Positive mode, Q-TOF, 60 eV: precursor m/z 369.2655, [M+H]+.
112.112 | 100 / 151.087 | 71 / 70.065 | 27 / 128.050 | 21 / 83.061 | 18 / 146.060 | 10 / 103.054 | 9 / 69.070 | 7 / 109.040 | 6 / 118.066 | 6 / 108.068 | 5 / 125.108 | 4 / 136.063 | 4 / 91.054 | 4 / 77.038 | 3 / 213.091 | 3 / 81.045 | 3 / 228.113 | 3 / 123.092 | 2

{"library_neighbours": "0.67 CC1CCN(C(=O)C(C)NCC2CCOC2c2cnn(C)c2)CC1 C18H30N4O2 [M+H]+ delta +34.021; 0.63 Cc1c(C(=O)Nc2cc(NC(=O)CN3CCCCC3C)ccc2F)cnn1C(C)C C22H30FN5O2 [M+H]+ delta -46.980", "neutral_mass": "368.2576", "formula": "C22H32N4O", "rdbe": "9", "name": "1-methyl-N-{3-[2-(4-methylpiperidin-1-yl)ethyl]phenyl}-3-(propan-2-yl)-1H-pyrazole-5-carboxamide", "smiles": "CC1CCN(CCc2cccc(NC(=O)c3cc(C(C)C)nn3C)c2)CC1"}
